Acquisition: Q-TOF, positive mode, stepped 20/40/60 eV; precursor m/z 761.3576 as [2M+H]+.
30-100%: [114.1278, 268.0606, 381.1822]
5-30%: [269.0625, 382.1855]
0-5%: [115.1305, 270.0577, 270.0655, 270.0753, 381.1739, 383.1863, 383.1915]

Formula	C22H24N2O4
Smiles	CN(C(=O)c1ccccc1NC(=O)c1cccc2c1OCO2)C1CCCCC1
Name	N-{2-[cyclohexyl(methyl)carbamoyl]phenyl}-1,3-dioxaindane-4-carboxamide
